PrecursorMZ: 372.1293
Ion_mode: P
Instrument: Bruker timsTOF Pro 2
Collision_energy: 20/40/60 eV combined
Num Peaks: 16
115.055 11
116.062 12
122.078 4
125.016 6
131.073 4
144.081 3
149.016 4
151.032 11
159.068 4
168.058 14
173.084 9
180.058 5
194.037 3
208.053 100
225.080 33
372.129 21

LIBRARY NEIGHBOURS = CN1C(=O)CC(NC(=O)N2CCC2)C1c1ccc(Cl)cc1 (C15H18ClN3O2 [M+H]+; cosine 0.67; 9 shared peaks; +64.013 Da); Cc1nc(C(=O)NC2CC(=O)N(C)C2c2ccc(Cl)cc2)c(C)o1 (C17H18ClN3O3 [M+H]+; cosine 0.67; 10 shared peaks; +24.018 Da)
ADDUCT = [M+H]+
FORMULA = C17H20ClF2N3O2
FRAGMENTS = 131.073 C9H9N+, 122.078 C5H10F2N+, 115.055 C9H7+
RDBE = 8
SMILES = CN1C(=O)CC(NC(=O)NCCC2CC2(F)F)C1c1ccc(Cl)cc1
NAME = 1-[2-(4-chlorophenyl)-1-methyl-5-oxopyrrolidin-3-yl]-3-[2-(2,2-difluorocyclopropyl)ethyl]urea
